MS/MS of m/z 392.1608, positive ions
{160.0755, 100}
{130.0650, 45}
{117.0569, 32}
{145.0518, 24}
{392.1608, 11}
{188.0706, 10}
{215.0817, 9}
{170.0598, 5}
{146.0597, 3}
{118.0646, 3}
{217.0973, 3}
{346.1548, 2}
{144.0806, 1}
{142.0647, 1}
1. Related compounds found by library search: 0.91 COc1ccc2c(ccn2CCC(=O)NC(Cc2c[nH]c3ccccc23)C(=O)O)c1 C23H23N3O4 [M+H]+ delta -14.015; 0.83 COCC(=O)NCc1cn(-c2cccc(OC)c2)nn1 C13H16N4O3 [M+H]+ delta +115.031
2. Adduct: [M+H]+
3. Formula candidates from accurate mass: C22H21N3O4 (+0.8 ppm), C11H24ClF2N7O4 (-2.8 ppm), C16H22N7O3P (+3.4 ppm), C17H30ClN3OS2 (+4.2 ppm), C20H26FN3S2 (-4.3 ppm); 53 CHNOPSFCl formulas within 5 ppm
4. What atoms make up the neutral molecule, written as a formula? C22H21N3O4
5. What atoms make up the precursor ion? C22H22N3O4+
6. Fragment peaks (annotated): 188.0706 C11H10NO2+, 160.0755 C10H10NO+, 145.0518 C9H7NO+, 130.0650 C9H8N+, 117.0569 C8H7N+
7. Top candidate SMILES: COc1ccc2c(ccn2CC(=O)NC(Cc2c[nH]c3ccccc23)C(=O)O)c1
8. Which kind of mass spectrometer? Orbitrap ID-X
9. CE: stepped or merged NCE 20/30/60
